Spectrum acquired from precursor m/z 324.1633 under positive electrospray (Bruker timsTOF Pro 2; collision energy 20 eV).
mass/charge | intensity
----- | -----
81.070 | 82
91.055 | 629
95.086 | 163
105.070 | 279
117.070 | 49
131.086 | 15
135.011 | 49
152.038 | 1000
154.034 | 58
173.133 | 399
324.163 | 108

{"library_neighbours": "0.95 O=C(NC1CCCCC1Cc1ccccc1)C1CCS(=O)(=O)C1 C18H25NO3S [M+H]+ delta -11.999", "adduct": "[M+H]+", "candidate_formulas": "C17H25NO3S (+1.6 ppm), C15H27F2NS2 (+2.2 ppm), C12H26ClN5OS (+4.2 ppm), C13H21N7OS (+9.9 ppm); 28 CHNOPSFCl formulas within 10 ppm", "formula": "C17H25NO3S", "diagnostic_ions": "91.055 = benzyl/tropylium", "groups": "amide; sulfone; benzene ring", "smiles": "CC(C(=O)NC1CCCCC1Cc1ccccc1)S(C)(=O)=O"}
